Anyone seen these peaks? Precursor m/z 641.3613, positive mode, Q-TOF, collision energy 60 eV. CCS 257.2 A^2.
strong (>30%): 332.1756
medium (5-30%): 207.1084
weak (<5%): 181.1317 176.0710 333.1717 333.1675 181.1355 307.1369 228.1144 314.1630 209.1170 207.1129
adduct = [2M+Na]+
neutral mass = 309.1853
formula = C16H24FN3O2
name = 2-({[(4-fluorophenyl)methyl]carbamoyl}amino)-N-propylpentanamide
smiles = CCCNC(=O)C(CCC)NC(=O)NCc1ccc(F)cc1
